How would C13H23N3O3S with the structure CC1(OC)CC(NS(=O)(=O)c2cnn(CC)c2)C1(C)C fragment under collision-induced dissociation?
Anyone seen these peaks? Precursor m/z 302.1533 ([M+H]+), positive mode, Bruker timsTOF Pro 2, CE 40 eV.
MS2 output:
```
67.054 12 C5H7+,
69.045 29 C3H5N2+,
79.980 5 H2NO2S+,
93.070 6 C7H9+,
95.085 41 C7H11+,
96.068 4 C5H8N2+,
97.076 88 C5H9N2+,
127.112 2 C8H15O+,
130.991 41 C3H3N2O2S+,
132.986 3,
148.018 65 C3H6N3O2S+,
150.012 4,
159.022 8 C5H7N2O2S+,
161.038 3 C5H9N2O2S+,
176.049 100,
178.047 6
```
